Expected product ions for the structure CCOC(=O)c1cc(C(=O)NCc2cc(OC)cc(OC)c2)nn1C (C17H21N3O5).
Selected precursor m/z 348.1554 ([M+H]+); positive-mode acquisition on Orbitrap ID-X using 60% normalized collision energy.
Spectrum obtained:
65.0383 <3> 67.0539 <2> 77.0383 <3> 78.0461 <3> 79.0539 <2> 91.0539 <40> 93.0696 <4> 95.0489 <20> 105.0445 <6> 108.0567 <7> 109.0645 <3> 121.0646 <25> 123.0802 <3> 136.0518 <4> 151.0753 <100> 171.0402 <3>
